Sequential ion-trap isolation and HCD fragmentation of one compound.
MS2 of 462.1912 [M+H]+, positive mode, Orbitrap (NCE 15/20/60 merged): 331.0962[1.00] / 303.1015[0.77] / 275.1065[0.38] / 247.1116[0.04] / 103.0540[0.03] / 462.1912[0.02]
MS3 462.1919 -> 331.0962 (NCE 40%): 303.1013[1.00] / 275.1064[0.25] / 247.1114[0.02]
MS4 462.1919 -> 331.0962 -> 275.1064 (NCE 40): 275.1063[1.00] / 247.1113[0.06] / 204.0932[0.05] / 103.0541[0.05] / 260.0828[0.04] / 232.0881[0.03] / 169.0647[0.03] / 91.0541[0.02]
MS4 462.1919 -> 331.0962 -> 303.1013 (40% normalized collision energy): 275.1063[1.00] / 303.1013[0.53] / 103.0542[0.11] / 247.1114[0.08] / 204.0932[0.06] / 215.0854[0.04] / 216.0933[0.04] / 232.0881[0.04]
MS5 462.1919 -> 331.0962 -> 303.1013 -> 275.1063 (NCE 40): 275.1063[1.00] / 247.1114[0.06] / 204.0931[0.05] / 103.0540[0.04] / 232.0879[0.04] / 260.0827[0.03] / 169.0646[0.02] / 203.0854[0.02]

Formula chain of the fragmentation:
C27H28NO6+ -(C6H13NO2)-> C21H15O4+ -(C2O2)-> C19H15O2+
C27H28NO6+ -(C6H13NO2)-> C21H15O4+ -(CO)-> C20H15O3+ -(CO)-> C19H15O2+
formula: C27H27NO6
class: Benzofurans
smiles: Cc1oc2cc3oc(=O)c(CC(=O)NC(CC(C)C)C(=O)O)c(C)c3cc2c1-c1ccccc1
name: EiM07-29288
